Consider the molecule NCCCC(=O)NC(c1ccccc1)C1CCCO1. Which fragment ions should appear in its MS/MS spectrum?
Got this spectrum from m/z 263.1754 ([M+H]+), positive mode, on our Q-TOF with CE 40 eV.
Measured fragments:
|m/z|int (%)|label|
|:-:|:-:|:-:|
|91.055|100|C7H7+|
|161.096|9|C11H13O+|
|86.060|7|C4H8NO+|
|117.070|3|C9H9+|
|128.062|2|C10H8+|
Ion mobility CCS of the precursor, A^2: 168.1
